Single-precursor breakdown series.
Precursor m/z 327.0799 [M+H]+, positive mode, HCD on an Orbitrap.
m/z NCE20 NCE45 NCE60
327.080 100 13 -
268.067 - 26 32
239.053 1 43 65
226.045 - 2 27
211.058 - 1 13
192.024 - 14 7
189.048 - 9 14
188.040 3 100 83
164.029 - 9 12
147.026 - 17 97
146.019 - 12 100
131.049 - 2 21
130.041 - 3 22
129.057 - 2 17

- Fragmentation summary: 268.067 C15H12N2OS+, 189.048 C10H9N2S+, 188.040 C10H8N2S+
- Formula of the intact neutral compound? C17H14N2O3S
- Molecular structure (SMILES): Nc1nc(-c2ccc(Oc3ccccc3)cc2)c(CC(=O)O)s1
